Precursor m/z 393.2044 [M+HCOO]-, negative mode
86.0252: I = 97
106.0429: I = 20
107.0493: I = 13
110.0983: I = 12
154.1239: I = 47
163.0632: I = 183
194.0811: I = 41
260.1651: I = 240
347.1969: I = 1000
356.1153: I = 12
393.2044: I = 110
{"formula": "C19H28N2O4", "fragments": "347.1969 C19H27N2O4-, 260.1651 C16H22NO2-, 194.0811 C10H12NO3-, 154.1239 C9H16NO-, 86.0252 C3H4NO2-", "smiles": "CC1CCC(NC(=O)COc2ccc(CC(=O)NCCO)cc2)CC1", "instrument": "Bruker timsTOF Pro 2", "collision_energy": "stepped 20/40/60 eV", "ccs": "191.0"}
